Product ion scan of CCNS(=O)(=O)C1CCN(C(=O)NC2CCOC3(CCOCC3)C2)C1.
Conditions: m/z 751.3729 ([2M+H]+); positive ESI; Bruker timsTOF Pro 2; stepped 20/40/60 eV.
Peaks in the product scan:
- 376.1901   1.00
- 278.1169   0.11
- 248.1050   0.07
- 224.0854   0.04
- 222.0907   0.71
- 205.0644   0.30
- 179.0855   0.09
- 155.1062   0.03
- 141.1027   0.05
- 125.0966   0.05
- 107.0852   0.03
Ion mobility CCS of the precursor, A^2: 271.1
